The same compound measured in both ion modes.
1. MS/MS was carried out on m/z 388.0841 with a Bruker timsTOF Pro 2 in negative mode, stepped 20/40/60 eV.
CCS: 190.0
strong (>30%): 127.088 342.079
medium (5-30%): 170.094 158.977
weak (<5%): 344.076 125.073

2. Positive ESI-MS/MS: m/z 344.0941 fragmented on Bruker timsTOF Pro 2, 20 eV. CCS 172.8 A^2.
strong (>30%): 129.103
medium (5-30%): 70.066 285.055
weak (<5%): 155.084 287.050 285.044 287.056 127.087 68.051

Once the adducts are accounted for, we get 343.0859 from 388.0841 as [M+HCOO]-; 343.0868 from 344.0941 as [M+H]+.
Formula: C15H19Cl2N3O2
Fragments: from the [M+H]+ precursor, 285.055 C13H15Cl2N2O+, 129.103 C6H13N2O+, 70.066 C4H8N+
Name: N1-[2-(3,5-dichlorophenyl)ethyl]-N2-methylpyrrolidine-1,2-dicarboxamide
Smiles: c1c(Cl)cc(Cl)cc1CCNC(=O)N1CCCC1C(=O)NC
